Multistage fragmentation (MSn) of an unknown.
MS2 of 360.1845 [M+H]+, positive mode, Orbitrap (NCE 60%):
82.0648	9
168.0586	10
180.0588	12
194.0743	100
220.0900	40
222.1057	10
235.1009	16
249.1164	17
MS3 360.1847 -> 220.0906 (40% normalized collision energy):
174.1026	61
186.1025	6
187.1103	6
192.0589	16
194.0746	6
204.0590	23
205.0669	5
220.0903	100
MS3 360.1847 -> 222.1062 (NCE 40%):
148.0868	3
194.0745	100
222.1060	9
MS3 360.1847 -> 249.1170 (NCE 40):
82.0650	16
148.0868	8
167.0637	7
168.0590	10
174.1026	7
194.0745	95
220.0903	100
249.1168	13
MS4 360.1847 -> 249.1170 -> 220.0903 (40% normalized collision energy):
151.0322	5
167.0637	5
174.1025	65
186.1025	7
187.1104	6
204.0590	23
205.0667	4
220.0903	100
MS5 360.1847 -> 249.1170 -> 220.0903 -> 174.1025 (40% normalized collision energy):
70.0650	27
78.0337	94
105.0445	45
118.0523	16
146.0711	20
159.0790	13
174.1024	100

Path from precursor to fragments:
C18H26N5OS+ -(C7H12N2O)-> C11H14N3S+
C18H26N5OS+ -(C7H10N2O)-> C11H16N3S+
C18H26N5OS+ -(C6H9NO)-> C12H17N4S+ -(CH3N)-> C11H14N3S+ -(CH2S)-> C10H12N3+
1. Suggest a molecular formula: C18H25N5OS
2. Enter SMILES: CSc1nc(C2CCC2)cc(N2CCN(Cc3cc(C)on3)CC2)n1
